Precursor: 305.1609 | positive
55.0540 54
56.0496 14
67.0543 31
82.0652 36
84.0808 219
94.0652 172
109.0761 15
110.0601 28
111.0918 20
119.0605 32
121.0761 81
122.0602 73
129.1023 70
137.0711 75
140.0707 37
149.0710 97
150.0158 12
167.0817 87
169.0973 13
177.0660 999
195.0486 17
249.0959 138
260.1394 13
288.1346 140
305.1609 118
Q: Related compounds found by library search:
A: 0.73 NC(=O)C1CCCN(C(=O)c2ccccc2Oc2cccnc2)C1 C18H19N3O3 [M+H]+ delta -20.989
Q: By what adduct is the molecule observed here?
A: [M+H]+
Q: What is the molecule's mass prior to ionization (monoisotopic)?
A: 304.1535
Q: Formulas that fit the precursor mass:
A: C15H20N4O3 (+0.3 ppm), C7H22ClFN8O2 (-0.7 ppm), C10H23F3N4OS (-2.8 ppm); 12 CHNOPSFCl formulas within 5 ppm
Q: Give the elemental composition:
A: C15H20N4O3
Q: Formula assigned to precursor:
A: C15H21N4O3+
Q: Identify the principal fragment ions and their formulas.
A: 177.0660 C9H9N2O2+, 94.0652 C6H8N+, 84.0808 C5H10N+
Q: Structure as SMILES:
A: NC(=O)C1CCCCN1C(=O)Cn1cnc2c(c1=O)CCC2
Q: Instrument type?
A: Orbitrap ID-X
Q: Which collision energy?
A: merged NCE 15/20/60
